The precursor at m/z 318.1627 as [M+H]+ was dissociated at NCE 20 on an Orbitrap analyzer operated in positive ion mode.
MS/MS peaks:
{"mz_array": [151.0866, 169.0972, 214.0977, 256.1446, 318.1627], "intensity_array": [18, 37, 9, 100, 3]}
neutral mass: 317.1562
precursor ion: C17H24N3OS+
fragments: 256.1446 C15H18N3O+, 214.0977 C12H12N3O+, 151.0866 C8H11N2O+
formula: C17H23N3OS
rdbe: 8
groups: amide, thioether, benzene ring, pyrazole
smiles: CCSCc1cccc(NC(=O)c2cc(C(C)C)n(C)n2)c1
